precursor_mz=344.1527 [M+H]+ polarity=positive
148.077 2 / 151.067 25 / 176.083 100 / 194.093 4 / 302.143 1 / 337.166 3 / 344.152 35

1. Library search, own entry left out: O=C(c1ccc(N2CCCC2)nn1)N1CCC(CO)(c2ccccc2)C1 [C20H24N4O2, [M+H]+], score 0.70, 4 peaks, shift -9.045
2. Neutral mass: 343.1445
3. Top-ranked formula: C17H18FN5O2
4. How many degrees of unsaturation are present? 11
5. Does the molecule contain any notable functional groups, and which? amide; benzene ring; pyrrolidine; aryl fluoride
6. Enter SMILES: CC(=O)Nc1ccc(F)c(NC(=O)c2ccc(N3CCCC3)nn2)c1
7. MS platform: Bruker timsTOF Pro 2
8. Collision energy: 20 eV
9. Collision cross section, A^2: 176.5
